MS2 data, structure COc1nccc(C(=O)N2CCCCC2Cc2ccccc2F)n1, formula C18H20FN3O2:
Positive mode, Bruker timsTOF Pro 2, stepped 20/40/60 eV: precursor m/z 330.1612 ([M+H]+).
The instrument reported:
strong (>30%): 109.043 330.162 [C18H21FN3O2+]
medium (5-30%): 115.055 [C9H7+] 135.061 [C9H8F+] 154.062 [C6H8N3O2+] 166.062 [C7H8N3O2+]
weak (<5%): 83.029 111.056 133.045 [C9H6F+] 137.035 [C6H5N2O2+] 312.152 [C18H19FN3O+]
CCS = 168.5
